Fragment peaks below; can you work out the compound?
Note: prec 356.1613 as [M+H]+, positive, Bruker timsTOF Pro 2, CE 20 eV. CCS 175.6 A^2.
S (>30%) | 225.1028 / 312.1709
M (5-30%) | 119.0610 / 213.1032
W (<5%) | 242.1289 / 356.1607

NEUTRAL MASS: 355.1532
PRECURSOR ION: C19H22N3O4+
FRAGMENTS: 312.1709 C18H22N3O2+; 225.1028 C14H13N2O+; 213.1032 C13H13N2O+; 119.0610 C7H7N2+
FORMULA: C19H21N3O4
RDBE: 11
GROUPS: carboxylic acid, amide, benzene ring, pyridine
SMILES: CN(C(=O)c1ccncc1)c1ccc(CNC(=O)C(C)(C)C(=O)O)cc1
NAME: 2,2-dimethyl-2-({[4-(N-methylpyridine-4-amido)phenyl]methyl}carbamoyl)acetic acid
